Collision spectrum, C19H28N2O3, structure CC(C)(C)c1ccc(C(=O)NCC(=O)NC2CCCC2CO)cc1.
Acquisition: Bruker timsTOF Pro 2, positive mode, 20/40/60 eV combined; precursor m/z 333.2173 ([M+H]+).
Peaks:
over 30%: 161.097 [C11H13O+], 315.208 [C19H27N2O2+]. 5 to 30%: 105.071, 116.108 [C6H14NO+], 118.079 [C9H10+], 146.074 [C10H10O+], 155.119 [C8H15N2O+], 218.119 [C13H16NO2+].
CCS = 194.7
